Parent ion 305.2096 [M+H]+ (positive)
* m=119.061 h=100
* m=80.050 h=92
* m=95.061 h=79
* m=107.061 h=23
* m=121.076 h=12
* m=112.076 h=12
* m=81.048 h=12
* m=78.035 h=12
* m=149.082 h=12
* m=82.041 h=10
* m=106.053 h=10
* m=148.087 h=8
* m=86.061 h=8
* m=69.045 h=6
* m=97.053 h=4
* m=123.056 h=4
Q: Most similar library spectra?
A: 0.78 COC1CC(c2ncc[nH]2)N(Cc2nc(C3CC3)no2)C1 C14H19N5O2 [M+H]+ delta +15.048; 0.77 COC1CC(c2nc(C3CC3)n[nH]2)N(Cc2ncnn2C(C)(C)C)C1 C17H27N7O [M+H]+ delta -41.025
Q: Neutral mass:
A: 304.2012
Q: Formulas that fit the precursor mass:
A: C12H25FN6O2 (+0.1 ppm), C15H24N6O (+3.8 ppm), C15H32N2S2 (+5.4 ppm), C20H26F2 (+6.8 ppm), C14H28N2O5 (+8.2 ppm); 13 CHNOPSFCl formulas within 10 ppm
Q: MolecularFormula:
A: C15H24N6O
Q: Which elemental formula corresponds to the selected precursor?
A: C15H25N6O+
Q: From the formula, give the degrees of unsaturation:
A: 7
Q: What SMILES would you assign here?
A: COC1CC(c2ncc[nH]2)N(Cc2ncnn2CC(C)C)C1
Q: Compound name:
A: 5-{[(4R)-2-(1H-imidazol-2-yl)-4-methoxypyrrolidin-1-yl]methyl}-1-(2-methylpropyl)-1H-1,2,4-triazole
Q: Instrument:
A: Bruker timsTOF Pro 2
Q: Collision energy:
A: 60 eV
Q: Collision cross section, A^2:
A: 172.4
